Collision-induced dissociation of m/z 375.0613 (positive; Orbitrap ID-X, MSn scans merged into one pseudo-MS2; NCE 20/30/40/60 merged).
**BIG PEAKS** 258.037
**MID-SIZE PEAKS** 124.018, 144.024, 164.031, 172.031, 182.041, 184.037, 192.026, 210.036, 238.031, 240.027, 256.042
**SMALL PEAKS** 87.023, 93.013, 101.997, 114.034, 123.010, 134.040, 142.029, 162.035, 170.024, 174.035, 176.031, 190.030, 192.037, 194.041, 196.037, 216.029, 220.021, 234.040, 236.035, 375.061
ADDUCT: [M+H]+
NEUTRAL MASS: 374.0548
CANDIDATE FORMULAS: C14H24Cl2O3S2 (-1.0 ppm), C15H13F3N2O4S (-2.1 ppm), C15H19ClN2O3S2 (+3.9 ppm); 93 CHNOPSFCl formulas within 5 ppm
FORMULA: C15H13F3N2O4S
RDBE: 9
SMILES: O=C(c1cc2cccc(C(F)(F)F)c2[nH]c1=O)N1CCS(=O)(=O)CC1
